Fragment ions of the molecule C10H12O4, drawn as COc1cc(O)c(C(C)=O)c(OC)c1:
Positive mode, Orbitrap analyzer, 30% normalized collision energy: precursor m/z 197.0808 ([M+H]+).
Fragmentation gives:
**LARGE (> 30 %)** 197.081 [C10H13O4+] 179.071 [C10H11O3+] 151.075 [C9H11O2+]
**MEDIUM (5–30 %)** 155.070 [C8H11O3+] 137.060 [C8H9O2+] 133.065 [C9H9O+] 123.080 [C8H11O+] 119.049 [C8H7O+] 91.054 [C7H7+] 43.018 [C2H3O+]
